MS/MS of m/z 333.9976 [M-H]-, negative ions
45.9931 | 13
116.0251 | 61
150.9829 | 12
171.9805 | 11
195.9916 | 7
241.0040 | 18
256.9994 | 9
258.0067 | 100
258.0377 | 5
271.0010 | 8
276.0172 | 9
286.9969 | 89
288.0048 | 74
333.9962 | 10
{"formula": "C12H6ClN5O5", "fragments": "288.0048 C12H5ClN4O3-; 286.9969 C12H4ClN4O3-; 258.0067 C12H5ClN3O2-; 241.0040 C12H4ClN3O-; 116.0251 C6H2N3-", "groups": "aniline nitrogen; nitro; benzene ring; aryl chloride", "smiles": "O=[N+]([O-])c1cc(Nc2ccc3nonc3c2[N+](=O)[O-])ccc1Cl", "name": "HIF-2alpha-IN-3", "instrument": "Orbitrap ID-X", "collision_energy": "NCE 30%"}
